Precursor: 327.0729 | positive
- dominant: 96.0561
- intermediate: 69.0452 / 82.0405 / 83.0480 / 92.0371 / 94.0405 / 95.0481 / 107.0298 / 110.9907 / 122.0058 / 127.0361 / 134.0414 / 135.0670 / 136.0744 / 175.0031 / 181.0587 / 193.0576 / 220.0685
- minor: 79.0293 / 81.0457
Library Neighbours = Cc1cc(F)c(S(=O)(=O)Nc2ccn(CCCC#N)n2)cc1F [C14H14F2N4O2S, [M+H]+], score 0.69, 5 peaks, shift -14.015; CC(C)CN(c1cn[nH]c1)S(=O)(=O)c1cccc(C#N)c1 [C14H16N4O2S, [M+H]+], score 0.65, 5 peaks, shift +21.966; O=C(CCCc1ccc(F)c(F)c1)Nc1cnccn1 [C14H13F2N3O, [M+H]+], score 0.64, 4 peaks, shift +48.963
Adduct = [M+H]+
Candidate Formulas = C13H12F2N4O2S (+2.2 ppm), C11H16ClFN2O6 (-7.6 ppm), C12H17Cl2F5 (+8.8 ppm); 92 CHNOPSFCl formulas within 10 ppm
Formula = C13H12F2N4O2S
Smiles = Cc1cc(F)c(S(=O)(=O)Nc2ccn(CCC#N)n2)cc1F
Instrument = Bruker timsTOF Pro 2
Collision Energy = 60 eV
Ccs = 168.8
